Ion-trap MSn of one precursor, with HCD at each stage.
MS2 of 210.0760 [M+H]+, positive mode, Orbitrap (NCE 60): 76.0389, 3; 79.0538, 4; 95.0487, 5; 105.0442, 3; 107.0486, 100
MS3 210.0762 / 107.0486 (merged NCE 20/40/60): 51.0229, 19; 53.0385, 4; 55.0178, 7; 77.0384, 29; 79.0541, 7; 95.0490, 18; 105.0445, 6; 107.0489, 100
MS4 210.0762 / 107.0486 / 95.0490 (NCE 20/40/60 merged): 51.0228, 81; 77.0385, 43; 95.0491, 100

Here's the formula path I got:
C10H12NO4+, minus C3H5NO3 gives C7H7O+, minus C gives C6H7O+
Question: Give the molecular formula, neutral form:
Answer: C10H11NO4
Question: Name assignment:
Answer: 4-Hydroxyphenylacetylglycine
Question: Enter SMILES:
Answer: Oc1ccc(CC(=O)NCC(=O)O)cc1
